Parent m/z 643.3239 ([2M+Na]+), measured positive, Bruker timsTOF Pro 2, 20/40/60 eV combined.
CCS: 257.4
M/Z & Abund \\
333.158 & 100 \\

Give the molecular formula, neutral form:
C19H22N2O2
Determine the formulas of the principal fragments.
333.158 C19H22N2NaO2+
